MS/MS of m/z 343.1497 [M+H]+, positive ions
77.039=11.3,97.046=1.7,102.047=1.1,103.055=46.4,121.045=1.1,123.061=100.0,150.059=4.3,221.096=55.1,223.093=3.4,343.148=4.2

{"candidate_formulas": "C16H23FN2O3S (+3.2 ppm), C13H27FN2O3S2 (-6.7 ppm), C16H26ClF3S (+8.3 ppm); 62 CHNOPSFCl formulas within 10 ppm", "formula": "C16H23FN2O3S", "diagnostic_ions": "77.039 = phenyl", "smiles": "CC(c1ccc(F)cc1)N(C)CC(=O)NC1(C)CCS(=O)(=O)C1", "instrument": "Bruker timsTOF Pro 2", "collision_energy": "20/40/60 eV combined", "ccs": "177.7"}
